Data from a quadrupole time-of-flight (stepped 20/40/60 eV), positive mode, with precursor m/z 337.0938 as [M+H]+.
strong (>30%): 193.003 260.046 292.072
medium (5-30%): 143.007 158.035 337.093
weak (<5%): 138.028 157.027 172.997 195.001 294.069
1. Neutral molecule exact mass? 336.0852
2. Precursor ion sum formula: C14H17ClF3N2O2+
3. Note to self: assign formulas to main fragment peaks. 292.072 C13H14ClF3NO+, 260.046 C12H10ClF3N+, 193.003 C8H5ClF3+
4. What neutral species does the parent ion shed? CH3NO (formamide (or NH3 + CO)) to 292.072
5. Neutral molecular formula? C14H16ClF3N2O2
6. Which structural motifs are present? amide; methoxy; tertiary amine; benzene ring; pyrrolidine; trifluoromethyl; aryl chloride
7. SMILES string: C1C(OC)CC(C(N)=O)N1Cc1cc(Cl)cc(C(F)(F)F)c1
